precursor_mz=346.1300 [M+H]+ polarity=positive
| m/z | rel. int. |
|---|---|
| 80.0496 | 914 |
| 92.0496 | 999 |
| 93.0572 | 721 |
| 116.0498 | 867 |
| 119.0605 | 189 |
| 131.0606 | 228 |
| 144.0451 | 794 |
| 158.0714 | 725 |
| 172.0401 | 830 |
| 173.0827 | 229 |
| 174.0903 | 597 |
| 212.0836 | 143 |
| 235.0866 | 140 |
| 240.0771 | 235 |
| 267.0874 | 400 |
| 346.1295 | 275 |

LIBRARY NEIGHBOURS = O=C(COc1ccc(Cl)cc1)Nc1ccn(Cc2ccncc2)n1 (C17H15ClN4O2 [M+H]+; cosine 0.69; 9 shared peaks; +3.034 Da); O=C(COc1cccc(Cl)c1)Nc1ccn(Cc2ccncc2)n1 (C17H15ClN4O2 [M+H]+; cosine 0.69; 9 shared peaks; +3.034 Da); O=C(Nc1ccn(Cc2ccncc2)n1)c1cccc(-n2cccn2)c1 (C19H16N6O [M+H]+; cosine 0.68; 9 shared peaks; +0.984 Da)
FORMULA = C19H15N5O2
FRAGMENTS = 267.0874 C14H11N4O2+; 172.0401 C10H6NO2+; 158.0714 C9H8N3+; 144.0451 C9H6NO+; 116.0498 C8H6N+; 93.0572 C6H7N+; 92.0496 C6H6N+; 80.0496 C5H6N+
SMILES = O=C(Nc1cnn(Cc2ccncc2)c1)c1cc(O)nc2ccccc12
INSTRUMENT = Bruker timsTOF Pro 2
COLLISION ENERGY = 40 eV
CCS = 179.3
